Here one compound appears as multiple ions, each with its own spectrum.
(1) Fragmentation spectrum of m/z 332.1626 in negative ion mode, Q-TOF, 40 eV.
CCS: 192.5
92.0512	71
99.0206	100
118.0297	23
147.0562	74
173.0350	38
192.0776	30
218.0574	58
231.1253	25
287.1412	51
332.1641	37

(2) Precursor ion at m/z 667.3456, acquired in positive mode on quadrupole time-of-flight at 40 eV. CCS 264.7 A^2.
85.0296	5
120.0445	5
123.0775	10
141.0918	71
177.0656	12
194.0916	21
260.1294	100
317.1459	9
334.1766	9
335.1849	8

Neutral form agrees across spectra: 333.1699 from 332.1626 as [M-H]-; 333.1692 from 667.3456 as [2M+H]+.
Give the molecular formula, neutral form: C17H23N3O4. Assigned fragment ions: from the [2M+H]+ precursor, 334.1766 C17H24N3O4+; 260.1294 C15H18NO3+; 194.0916 C9H12N3O2+; 177.0656 C9H9N2O2+; 141.0918 C8H13O2+. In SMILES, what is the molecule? NC(=O)CNC(=O)c1ccc(NC(=O)CCC2CCCCO2)cc1. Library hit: N-{4-[(carbamoylmethyl)carbamoyl]phenyl}-3-(oxan-2-yl)propanamide.
